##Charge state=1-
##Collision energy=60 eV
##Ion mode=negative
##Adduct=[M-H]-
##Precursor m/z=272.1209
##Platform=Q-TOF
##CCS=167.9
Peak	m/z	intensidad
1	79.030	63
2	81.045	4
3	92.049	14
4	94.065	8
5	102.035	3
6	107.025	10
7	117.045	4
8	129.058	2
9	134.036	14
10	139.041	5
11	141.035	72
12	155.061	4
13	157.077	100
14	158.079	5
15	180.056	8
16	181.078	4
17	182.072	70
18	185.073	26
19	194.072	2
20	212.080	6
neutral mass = 273.1277
precursor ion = C15H15FN3O-
formula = C15H16FN3O
smiles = Cc1c(-c2ccccc2)n[nH]c1C(=O)N1CC(CF)C1
name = 5-[3-(fluoromethyl)azetidine-1-carbonyl]-4-methyl-3-phenyl-1H-pyrazole
